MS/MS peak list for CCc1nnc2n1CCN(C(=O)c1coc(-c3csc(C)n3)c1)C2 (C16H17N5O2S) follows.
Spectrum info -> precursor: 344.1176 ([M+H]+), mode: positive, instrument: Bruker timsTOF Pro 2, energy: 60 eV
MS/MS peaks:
[92.0515, 4]
[94.9955, 87]
[98.0062, 2]
[98.0732, 3]
[109.0095, 3]
[122.9910, 6]
[136.0223, 100]
[138.0174, 3]
[164.0170, 40]
[192.0132, 8]
[192.0164, 3]
[201.0374, 2]
